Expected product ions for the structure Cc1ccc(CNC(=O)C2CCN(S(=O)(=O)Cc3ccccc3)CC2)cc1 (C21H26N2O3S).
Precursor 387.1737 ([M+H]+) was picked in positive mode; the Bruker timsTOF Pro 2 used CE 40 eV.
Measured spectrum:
strong (>30%): 112.0220 [C5H6NS+] 91.0548 [C7H7+]
medium (5-30%): 202.1231 [C13H16NO+] 105.0703 [C8H9+] 82.0660 [C5H8N+]
weak (<5%): 195.1172 174.1284 [C12H16N+] 112.0760 [C6H10NO+]
